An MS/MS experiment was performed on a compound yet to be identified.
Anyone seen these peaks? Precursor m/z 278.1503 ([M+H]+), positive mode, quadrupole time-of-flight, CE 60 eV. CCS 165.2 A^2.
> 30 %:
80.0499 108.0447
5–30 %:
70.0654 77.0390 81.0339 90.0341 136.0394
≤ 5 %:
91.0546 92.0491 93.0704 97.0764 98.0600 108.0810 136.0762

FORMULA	C14H19N3O3
NAME	2-(6-ethoxypyridin-2-yl)-N-(2-oxopiperidin-3-yl)acetamide
SMILES	CCOc1cccc(CC(=O)NC2CCCNC2=O)n1
